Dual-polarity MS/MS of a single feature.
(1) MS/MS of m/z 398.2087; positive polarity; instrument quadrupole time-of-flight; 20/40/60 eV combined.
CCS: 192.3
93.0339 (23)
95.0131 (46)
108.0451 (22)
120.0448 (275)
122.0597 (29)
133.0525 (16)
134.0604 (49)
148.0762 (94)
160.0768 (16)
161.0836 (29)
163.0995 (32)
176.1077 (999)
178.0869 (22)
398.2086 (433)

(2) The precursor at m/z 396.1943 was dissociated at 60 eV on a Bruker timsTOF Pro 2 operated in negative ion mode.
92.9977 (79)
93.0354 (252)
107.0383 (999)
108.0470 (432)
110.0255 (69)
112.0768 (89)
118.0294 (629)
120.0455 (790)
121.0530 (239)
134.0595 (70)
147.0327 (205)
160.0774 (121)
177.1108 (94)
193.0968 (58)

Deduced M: 397.2014 from 398.2087 as [M+H]+, 397.2016 from 396.1943 as [M-H]-.
{"formula": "C22H27N3O4", "fragments": "from the [M-H]- precursor, 120.0455 C7H6NO-, 118.0294 C7H4NO-, 108.0470 C6H6NO-, 107.0383 C6H5NO-, 93.0354 C6H5O-", "smiles": "CC1(C)CN(CC(=O)NC2CCN(C(=O)c3ccco3)CC2)c2ccccc2O1"}
